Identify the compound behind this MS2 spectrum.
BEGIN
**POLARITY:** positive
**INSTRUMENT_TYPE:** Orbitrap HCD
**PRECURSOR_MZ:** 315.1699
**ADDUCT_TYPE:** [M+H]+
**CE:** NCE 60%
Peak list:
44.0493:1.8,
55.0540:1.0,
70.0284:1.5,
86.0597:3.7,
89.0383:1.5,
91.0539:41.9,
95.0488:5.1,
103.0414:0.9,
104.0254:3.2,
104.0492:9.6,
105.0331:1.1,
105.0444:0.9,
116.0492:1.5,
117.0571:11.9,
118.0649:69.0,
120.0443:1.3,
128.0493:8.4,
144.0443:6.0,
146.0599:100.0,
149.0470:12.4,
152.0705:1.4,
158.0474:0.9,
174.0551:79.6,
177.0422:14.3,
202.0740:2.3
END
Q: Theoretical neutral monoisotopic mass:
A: 314.1630
Q: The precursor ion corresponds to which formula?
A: C18H23N2O3+
Q: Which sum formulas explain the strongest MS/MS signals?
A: 174.0551 C10H8NO2+; 146.0599 C9H8NO+; 118.0649 C8H8N+
Q: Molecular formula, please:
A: C18H22N2O3
Q: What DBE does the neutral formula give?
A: 9
Q: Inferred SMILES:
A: COc1c(C(=O)N2CCOCC2CC2CC2)[nH]c2ccccc12
